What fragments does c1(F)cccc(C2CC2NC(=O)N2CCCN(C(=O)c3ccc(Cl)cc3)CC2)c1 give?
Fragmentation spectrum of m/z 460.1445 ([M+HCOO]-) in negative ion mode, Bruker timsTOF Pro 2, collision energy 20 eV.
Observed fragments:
154.0071 <2>, 176.0524 <16>, 237.0806 <89>, 414.1399 <100>
Ion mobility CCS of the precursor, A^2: 210.0
